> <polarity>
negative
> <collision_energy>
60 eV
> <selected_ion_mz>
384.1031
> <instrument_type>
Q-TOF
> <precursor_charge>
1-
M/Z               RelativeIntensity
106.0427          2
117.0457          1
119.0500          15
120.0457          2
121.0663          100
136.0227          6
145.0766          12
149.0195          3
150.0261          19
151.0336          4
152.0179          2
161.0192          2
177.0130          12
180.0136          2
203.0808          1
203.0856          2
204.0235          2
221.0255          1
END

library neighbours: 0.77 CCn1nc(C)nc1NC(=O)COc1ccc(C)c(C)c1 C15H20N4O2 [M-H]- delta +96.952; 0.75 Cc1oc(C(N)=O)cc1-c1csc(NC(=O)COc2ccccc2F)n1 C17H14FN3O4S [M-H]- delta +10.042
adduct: [M-H]-
neutral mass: 385.1096
candidate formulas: C16H20FN3O5S (-1.0 ppm), C19H19N3O4S (+1.9 ppm), C14H19F4N3O3S (+5.3 ppm), C16H27Cl2FNO2P (-9.5 ppm); 137 CHNOPSFCl formulas within 10 ppm
formula: C19H19N3O4S
precursor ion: C19H18N3O4S-
fragments: 150.0261 C7H6N2S-; 121.0663 C8H9O-; 119.0500 C8H7O-
rdbe: 12
smiles: Cc1ccc(OCC(=O)Nc2nc(-c3cc(C(N)=O)oc3C)cs2)cc1C
